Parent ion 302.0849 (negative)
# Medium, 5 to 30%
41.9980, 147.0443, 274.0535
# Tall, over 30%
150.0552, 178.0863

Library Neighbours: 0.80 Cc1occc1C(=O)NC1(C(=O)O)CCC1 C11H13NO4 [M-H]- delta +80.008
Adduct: [M-H]-
Candidate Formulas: C10H20Cl2FN3O2 (+1.7 ppm), C9H20ClFN3O3P (+2.3 ppm), C16H17NO3S (-2.4 ppm), C7H16F2N5O4P (+4.6 ppm); 23 CHNOPSFCl formulas within 5 ppm
Formula: C16H17NO3S
Diagnostic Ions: 41.9980 = cyanate
Groups: amide; alcohol; benzene ring; thiophene
Smiles: O=C(Cc1cccs1)NCC1(O)CCOc2ccccc21
Instrument: Orbitrap ID-X
Collision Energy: 30% (normalized)
